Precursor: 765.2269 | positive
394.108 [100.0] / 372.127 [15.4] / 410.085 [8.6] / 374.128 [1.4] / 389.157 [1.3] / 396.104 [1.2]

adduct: [2M+Na]+
formula: C20H21NO4S
precursor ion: C40H42N2NaO8S2+
fragments: 394.108 C20H21NNaO4S+
instrument: Bruker timsTOF Pro 2
collision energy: 40 eV
ccs: 267.7
